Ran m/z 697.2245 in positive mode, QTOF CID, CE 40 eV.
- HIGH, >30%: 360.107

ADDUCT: [2M+Na]+
NEUTRAL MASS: 337.1175
FORMULA: C17H15N5O3
RDBE: 13
